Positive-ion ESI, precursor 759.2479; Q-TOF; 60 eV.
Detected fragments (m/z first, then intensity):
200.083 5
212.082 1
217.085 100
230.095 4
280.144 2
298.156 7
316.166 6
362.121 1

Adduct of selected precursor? [2M+H]+. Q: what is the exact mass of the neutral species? 379.1202. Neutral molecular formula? C17H21N3O5S. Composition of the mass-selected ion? C34H43N6O10S2+. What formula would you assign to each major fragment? 200.083 C11H10N3O+. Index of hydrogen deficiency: 9. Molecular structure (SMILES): Cn1cc(C(=O)O)c(-c2ccc(NS(=O)(=O)CC3CCCCO3)cc2)n1.
